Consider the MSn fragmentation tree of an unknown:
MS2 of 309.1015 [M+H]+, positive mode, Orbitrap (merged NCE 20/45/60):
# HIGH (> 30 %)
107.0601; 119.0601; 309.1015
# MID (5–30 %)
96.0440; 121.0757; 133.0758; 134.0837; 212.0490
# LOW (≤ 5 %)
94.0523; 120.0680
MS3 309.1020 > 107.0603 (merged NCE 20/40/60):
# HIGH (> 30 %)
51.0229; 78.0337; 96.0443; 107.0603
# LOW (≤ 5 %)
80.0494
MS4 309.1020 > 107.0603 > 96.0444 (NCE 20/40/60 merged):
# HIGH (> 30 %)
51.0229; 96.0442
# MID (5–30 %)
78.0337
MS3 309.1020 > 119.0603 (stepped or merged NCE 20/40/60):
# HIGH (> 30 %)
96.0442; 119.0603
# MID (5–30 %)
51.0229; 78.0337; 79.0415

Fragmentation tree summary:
C13H17N4O3S+ -(C7H10N2O3S)-> C6H7N2+
C13H17N4O3S+ -(C6H10N2O3S)-> C7H7N2+
Formula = C13H16N4O3S
Smiles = Cc1noc(C)c1S(=O)(=O)NC1CN(c2ccccn2)C1
